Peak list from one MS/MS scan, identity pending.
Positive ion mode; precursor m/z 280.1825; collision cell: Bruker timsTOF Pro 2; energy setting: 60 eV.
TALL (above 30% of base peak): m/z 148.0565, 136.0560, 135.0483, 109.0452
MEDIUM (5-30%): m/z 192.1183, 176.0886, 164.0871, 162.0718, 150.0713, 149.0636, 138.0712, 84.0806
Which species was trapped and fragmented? [M+H]+
Formula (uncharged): C15H22FN3O
Which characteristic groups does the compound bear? amide, primary amine, aniline nitrogen, benzene ring, piperidine, aryl fluoride
What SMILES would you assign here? c1cc(F)cc(C)c1N1CCCC(NC(=O)C(C)N)C1
